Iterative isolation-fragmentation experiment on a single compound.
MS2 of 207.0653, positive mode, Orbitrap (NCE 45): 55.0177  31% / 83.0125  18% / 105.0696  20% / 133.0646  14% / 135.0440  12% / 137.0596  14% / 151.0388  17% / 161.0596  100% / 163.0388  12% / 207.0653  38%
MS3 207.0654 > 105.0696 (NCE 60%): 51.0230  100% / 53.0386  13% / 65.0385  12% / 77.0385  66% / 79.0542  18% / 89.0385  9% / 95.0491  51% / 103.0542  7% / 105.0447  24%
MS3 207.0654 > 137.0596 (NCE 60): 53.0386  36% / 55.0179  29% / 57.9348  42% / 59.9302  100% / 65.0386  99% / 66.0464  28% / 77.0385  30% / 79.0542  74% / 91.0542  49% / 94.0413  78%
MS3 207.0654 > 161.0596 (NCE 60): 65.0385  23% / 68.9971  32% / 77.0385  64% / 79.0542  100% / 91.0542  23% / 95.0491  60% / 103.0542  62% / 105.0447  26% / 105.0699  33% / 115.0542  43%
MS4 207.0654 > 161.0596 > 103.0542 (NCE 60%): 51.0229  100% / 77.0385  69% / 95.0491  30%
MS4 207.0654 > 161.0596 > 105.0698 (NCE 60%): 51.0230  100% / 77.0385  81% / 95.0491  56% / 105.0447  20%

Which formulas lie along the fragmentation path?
C11H11O4+ -(CH2O2)-> C10H9O2+ -(C2H2O2)-> C8H7+
C11H11O4+ -(CH2O2)-> C10H9O2+ -(C2O2)-> C8H9+
Precursor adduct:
[M+H]+
Elemental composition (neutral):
C11H10O4
SMILES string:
Cc1cc(O)cc2c(=O)oc(CO)cc12
Proper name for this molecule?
7-Hydroxy-3-(hydroxymethyl)-5-methylisochromen-1-one
